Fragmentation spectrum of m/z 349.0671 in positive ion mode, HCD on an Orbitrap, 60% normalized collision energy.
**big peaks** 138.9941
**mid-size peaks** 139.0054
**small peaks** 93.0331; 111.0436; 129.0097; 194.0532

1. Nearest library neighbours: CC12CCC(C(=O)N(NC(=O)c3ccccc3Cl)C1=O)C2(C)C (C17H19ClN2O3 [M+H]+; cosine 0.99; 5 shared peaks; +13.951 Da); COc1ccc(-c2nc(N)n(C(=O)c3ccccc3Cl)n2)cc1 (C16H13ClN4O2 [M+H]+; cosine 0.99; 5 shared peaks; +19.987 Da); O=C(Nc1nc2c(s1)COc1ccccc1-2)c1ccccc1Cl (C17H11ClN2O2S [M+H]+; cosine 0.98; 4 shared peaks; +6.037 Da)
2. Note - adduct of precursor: [M+H]+
3. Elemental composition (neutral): C13H12ClF3N4O2
4. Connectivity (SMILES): Cn1c(C(F)(F)F)nn(CCNC(=O)c2ccccc2Cl)c1=O
